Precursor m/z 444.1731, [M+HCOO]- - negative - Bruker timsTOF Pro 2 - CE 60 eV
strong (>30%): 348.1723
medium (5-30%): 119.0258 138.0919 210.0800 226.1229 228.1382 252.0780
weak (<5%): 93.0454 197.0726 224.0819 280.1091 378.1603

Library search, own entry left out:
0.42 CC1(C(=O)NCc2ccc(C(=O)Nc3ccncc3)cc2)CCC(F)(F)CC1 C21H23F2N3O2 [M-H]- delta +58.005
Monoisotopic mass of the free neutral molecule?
399.1758
Possible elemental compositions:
C25H22FN3O (+0.5 ppm), C22H23F2N3O2 (-2.3 ppm), C17H26F5N3S (-4.7 ppm); 93 CHNOPSFCl formulas within 10 ppm
What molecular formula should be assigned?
C22H23F2N3O2
Which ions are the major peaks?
348.1723 C21H22N3O2-, 252.0780 C14H10N3O2-, 228.1382 C15H18NO-, 210.0800 C13H10N2O-, 138.0919 C8H12NO-
Translate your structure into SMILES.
O=C(Nc1ccncc1)c1ccc(CNC(=O)C2CCCC3(C2)CC3(F)F)cc1
